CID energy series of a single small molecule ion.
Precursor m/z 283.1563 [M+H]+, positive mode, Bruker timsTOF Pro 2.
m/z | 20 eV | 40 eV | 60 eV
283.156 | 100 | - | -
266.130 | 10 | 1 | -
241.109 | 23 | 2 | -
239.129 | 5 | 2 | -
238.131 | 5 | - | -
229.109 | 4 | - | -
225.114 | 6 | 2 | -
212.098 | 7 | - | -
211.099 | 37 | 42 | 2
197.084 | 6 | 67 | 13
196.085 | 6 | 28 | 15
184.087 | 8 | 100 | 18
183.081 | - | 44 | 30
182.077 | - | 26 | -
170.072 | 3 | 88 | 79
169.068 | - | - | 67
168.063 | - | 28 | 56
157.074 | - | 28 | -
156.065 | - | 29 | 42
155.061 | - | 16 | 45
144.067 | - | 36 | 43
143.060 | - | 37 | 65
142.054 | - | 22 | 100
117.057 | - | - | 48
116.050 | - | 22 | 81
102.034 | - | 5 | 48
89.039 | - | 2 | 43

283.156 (C16H19N4O+) is most intense at low collision energy but is overtaken by 142.054 (C9H6N2+) at high collision energy.
Fragments: 241.109 C13H13N4O+; 211.099 C12H11N4+; 197.084 C11H9N4+; 184.087 C11H10N3+; 170.072 C10H8N3+; 155.061 C10H7N2+; 144.067 C9H8N2+; 143.060 C9H7N2+
Formula: C16H18N4O
Name: 2-(6-methyl-1,4-oxazepan-4-yl)-6-(1H-pyrazol-1-yl)benzonitrile
Smiles: CC1COCCN(c2cccc(-n3cccn3)c2C#N)C1
